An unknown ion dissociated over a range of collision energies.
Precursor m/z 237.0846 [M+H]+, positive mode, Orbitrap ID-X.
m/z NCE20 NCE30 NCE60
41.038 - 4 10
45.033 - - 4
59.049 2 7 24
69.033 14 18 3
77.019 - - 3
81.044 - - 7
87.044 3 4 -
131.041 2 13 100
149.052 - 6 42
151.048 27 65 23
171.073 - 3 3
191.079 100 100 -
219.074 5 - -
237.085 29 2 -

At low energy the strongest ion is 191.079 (C8H10F3N2+), but at high energy 131.041 (C5H5F2N2+) outgrows it.
MolecularFormula:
C9H11F3N2O2
In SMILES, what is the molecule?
Cc1cn(C(C)(C)C(=O)O)nc1C(F)(F)F
